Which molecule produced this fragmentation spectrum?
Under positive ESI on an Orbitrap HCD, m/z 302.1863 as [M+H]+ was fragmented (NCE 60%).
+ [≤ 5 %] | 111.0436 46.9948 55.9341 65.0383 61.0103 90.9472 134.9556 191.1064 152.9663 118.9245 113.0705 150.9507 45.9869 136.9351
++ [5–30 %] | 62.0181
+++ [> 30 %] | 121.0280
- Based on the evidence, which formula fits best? C17H23N3O2
- Predicted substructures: amide, benzene ring, pyrazole
- Give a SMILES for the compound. CCCCCOc1ccc(C(=O)Nc2cc(C)nn2C)cc1
